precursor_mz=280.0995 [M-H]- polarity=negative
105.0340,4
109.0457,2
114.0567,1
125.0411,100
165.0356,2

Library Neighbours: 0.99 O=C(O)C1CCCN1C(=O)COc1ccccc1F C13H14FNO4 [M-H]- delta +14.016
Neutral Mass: 281.1063
Formula: C14H16FNO4
Precursor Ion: C14H15FNO4-
Smiles: Cc1ccc(F)c(OCC(=O)N(CC(=O)O)C2CC2)c1
Name: 2-[N-cyclopropyl-2-(2-fluoro-5-methylphenoxy)acetamido]acetic acid
Instrument: Bruker timsTOF Pro 2
Collision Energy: 40 eV
Ccs: 163.7
